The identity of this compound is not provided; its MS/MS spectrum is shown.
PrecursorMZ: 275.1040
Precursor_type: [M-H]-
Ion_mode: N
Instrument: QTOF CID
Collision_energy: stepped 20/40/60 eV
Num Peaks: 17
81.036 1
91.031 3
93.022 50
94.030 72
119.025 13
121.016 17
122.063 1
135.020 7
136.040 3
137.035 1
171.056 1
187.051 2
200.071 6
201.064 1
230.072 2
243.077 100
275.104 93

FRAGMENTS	243.077 C13H11N2O3-, 200.071 C12H10NO2-, 135.020 C6H3N2O2-, 121.016 C6H3NO2-, 119.025 C6H3N2O-, 94.030 C5H4NO-, 93.022 C5H3NO-
NEUTRAL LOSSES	CH4O (methanol) to 243.077
FORMULA	C14H16N2O4
RDBE	8
SMILES	c1cc(O)ncc1C(=O)NC(COC)c1ccc(C)o1
